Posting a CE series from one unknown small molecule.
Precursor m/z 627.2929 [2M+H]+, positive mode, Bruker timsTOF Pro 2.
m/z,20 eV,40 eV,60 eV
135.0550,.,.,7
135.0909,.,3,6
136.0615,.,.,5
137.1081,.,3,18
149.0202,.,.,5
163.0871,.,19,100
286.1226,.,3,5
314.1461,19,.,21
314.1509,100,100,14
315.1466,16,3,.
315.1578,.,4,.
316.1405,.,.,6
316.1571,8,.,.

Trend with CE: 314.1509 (C17H20N3O3+) dominant early, 163.0871 (C9H11N2O+) dominant late.
Candidate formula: C17H19N3O3
Canonical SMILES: CCn1cc(C(=O)Nc2ccc(CC(=O)O)cc2)c(C2CC2)n1
